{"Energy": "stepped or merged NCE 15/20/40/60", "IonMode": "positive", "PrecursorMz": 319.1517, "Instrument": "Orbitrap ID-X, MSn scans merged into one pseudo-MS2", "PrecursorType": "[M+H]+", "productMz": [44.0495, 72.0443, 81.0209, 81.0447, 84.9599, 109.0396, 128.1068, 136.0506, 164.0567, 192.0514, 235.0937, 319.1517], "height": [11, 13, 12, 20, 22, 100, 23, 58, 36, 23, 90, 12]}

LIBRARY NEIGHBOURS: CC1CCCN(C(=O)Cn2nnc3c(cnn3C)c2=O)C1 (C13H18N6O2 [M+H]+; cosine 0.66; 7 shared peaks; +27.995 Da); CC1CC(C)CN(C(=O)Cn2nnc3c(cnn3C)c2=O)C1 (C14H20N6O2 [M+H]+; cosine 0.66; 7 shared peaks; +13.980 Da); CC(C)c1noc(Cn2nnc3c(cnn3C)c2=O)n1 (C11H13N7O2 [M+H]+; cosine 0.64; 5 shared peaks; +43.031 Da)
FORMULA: C14H18N6O3
GROUPS: amide, morpholine, pyrazole
SMILES: Cn1ncc2c(=O)n(CC(=O)N3CCOCC3C3CC3)nnc21
